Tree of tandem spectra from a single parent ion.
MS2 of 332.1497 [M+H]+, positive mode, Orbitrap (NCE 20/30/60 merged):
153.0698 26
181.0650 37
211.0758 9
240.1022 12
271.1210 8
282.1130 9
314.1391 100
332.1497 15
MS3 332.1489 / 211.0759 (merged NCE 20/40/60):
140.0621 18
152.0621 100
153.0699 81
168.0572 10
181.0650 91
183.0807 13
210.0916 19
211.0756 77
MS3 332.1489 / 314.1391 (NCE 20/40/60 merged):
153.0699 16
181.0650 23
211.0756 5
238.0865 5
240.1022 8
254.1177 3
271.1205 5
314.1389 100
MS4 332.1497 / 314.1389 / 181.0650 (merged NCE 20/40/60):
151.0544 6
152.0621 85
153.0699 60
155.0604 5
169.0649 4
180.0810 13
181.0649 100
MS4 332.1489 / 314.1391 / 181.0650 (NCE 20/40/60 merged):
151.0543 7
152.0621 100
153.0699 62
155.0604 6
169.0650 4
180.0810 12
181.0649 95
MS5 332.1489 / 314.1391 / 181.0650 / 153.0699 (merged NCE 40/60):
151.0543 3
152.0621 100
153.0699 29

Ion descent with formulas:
C18H22NO5+, minus C4H11NO3 gives C14H11O2+
C18H22NO5+, minus H2O gives C18H20NO4+, minus C5H11NO3 gives C13H9O+, minus CO gives C12H9+
Formula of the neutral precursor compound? C18H21NO5. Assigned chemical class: Tazettine-type amaryllidaceae alkaloids. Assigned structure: O(C)C1C=CC23c4cc5c(cc4COC2(O)CN(C)C3C1)OCO5. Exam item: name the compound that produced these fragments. Tazettine. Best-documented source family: Amaryllidaceae.
